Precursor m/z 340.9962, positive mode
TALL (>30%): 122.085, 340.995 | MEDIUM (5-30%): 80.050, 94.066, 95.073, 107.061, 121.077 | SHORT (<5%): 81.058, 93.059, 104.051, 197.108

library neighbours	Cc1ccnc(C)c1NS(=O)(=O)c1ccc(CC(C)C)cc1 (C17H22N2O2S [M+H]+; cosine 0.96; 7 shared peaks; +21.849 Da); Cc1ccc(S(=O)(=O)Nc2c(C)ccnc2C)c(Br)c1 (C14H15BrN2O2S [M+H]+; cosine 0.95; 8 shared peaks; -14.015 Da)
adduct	[M+H]+
neutral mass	339.9881
formula	C13H13BrN2O2S
fragments	122.085 C7H10N2+; 121.077 C7H9N2+; 107.061 C6H7N2+; 94.066 C6H8N+
groups	sulfonamide, benzene ring, pyridine, aryl bromide
name	2-bromo-N-(2,6-dimethylpyridin-3-yl)benzene-1-sulfonamide
smiles	Cc1ccc(NS(=O)(=O)c2ccccc2Br)c(C)n1
instrument	Bruker timsTOF Pro 2
collision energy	stepped 20/40/60 eV
ccs	164.7
